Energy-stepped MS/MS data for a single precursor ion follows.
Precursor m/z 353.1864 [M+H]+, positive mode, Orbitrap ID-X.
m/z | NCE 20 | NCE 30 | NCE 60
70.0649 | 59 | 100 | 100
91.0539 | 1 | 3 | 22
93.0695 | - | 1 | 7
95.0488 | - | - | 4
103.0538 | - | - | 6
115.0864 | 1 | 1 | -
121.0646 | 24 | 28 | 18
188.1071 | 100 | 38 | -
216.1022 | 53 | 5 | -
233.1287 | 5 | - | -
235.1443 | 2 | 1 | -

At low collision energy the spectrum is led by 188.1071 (C12H14NO+); at high energy, 70.0649 (C4H8N+) takes over.
{"formula": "C21H24N2O3", "smiles": "CC(NC(=O)C1CCCN1C(=O)Cc1ccccc1)c1cccc(O)c1"}
